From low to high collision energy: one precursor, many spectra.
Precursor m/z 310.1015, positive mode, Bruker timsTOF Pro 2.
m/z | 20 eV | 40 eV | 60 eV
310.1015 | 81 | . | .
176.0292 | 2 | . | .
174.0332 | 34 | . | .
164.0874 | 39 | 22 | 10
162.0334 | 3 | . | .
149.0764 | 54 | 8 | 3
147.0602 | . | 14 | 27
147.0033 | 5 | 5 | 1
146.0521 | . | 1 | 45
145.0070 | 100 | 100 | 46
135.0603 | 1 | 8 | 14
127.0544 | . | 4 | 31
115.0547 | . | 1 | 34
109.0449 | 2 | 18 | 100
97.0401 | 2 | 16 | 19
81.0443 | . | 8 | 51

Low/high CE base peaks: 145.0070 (C4H5N2O2S+) / 109.0449 (C7H6F+).
Ionized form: [M+H]+. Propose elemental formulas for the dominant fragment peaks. 174.0332 C5H8N3O2S+, 164.0874 C10H11FN+, 149.0764 C10H10F+, 147.0602 C10H8F+, 146.0521 C10H7F+, 145.0070 C4H5N2O2S+, 135.0603 C9H8F+, 127.0544 C10H7+. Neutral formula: C14H16FN3O2S. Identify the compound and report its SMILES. Cn1cc(S(=O)(=O)N2CCC(c3cccc(F)c3)C2)cn1.
